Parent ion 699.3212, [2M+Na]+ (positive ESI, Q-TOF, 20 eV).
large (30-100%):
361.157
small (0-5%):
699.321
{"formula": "C17H26N2O3S"}
